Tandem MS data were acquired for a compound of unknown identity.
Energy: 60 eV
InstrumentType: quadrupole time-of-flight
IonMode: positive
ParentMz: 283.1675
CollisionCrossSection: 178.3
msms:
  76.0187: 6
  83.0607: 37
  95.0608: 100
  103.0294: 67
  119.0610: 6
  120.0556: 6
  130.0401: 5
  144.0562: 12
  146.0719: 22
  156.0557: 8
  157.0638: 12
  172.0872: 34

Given [M+H]+, one obtains M = 283.1675 - 1.0073 = 282.1602 Da.
With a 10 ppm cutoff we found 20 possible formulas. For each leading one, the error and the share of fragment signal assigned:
C12H19FN6O -0.8 ppm, 82%
C14H23ClN4 -3.2 ppm, 49%
C15H18N6 +3.3 ppm, 100%
C14H22N2O4 +8.0 ppm, 47%
C12H22N6S -8.7 ppm, 78%
Selected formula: C15H18N6 (error +3.3 ppm, RDBE 10).
Product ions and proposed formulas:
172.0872 C10H10N3+, loss of C5H9N3
157.0638 C9H7N3+, loss of C6H12N3
156.0557 C9H6N3+, loss of C6H13N3
146.0719 C8H8N3+, loss of C7H11N3
144.0562 C8H6N3+, loss of C7H13N3
120.0556 C6H6N3+, loss of C9H13N3
103.0294 C6H3N2+, loss of C9H16N4
95.0608 C5H7N2+, loss of C10H12N4
83.0607 C4H7N2+, loss of C11H12N4
Solution: 6-{4-[(1-methyl-1H-imidazol-5-yl)methyl]piperazin-1-yl}pyridine-3-carbonitrile (C15H18N6), SMILES Cn1cncc1CN1CCN(c2ccc(C#N)cn2)CC1.
Caveat: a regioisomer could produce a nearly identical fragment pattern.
